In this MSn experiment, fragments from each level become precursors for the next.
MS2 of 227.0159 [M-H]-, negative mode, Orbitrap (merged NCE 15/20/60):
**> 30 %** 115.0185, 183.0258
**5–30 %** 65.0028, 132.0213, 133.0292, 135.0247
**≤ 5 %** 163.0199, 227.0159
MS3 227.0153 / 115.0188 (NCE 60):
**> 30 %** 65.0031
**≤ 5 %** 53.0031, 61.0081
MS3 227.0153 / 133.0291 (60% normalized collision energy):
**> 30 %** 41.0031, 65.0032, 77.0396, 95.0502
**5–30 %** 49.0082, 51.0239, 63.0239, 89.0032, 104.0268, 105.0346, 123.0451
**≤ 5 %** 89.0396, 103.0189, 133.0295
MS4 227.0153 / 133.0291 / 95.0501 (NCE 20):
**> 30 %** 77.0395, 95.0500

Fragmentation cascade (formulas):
C10H5F2O4-, minus C2H2F2O3 gives C8H3O-
C10H5F2O4-, minus C2F2O2 gives C8H5O2-
1. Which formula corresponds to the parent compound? C10H6F2O4
2. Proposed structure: O=C(O)c1cc2ccc(OC(F)F)cc2o1
3. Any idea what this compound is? 6-(difluoromethoxy)-1-benzofuran-2-carboxylic acid
